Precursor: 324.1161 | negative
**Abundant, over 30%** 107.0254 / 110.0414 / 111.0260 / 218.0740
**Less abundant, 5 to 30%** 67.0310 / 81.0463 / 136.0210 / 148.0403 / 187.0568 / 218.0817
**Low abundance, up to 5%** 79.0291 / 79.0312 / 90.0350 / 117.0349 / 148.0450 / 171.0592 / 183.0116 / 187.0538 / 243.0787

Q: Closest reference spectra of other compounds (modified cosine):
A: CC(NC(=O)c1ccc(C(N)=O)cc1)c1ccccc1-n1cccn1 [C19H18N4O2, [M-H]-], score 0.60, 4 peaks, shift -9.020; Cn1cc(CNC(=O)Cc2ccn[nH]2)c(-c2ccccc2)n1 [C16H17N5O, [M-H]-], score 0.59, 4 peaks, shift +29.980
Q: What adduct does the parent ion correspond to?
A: [M-H]-
Q: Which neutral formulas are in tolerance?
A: C18H16FN3O2 (+2.2 ppm), C10H23N5O3S2 (-2.6 ppm), C8H17F2N9OS (-3.4 ppm), C15H20FN3O2S (-8.1 ppm), C16H24NO2PS (-9.7 ppm); 46 CHNOPSFCl formulas within 10 ppm
Q: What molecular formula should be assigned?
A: C18H16FN3O2
Q: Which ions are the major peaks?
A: 187.0568 C12H8FO-; 148.0403 C8H6NO2-; 111.0260 C6H4FO-; 107.0254 C5H3N2O-; 81.0463 C4H5N2-
Q: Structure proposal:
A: O=C(Cn1ccnc1)NCc1ccccc1Oc1ccccc1F
Q: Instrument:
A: Bruker timsTOF Pro 2
Q: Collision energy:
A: 40 eV
Q: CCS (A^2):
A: 178.6
